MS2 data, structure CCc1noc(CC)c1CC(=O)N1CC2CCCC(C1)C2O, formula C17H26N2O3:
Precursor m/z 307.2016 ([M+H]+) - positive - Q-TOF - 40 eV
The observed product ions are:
strong (>30%): 138.092 [C8H12NO+]
medium (5-30%): 307.202 [C17H27N2O3+] 168.103 [C9H14NO2+] 166.087 [C9H12NO2+] 142.124 [C8H16NO+] 140.108 [C8H14NO+] 124.113 [C8H14N+] 124.076 [C7H10NO+] 110.097 [C7H12N+] 110.061 [C6H8NO+] 107.086 [C8H11+] 105.071 [C8H9+] 96.081 [C6H10N+] 95.086 [C7H11+] 91.054 [C7H7+] 83.050 [C5H7O+] 82.066 [C5H8N+] 81.070 [C6H9+] 79.055 [C6H7+]
weak (<5%): 93.071 [C7H9+]
Ion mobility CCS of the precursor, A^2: 177.1
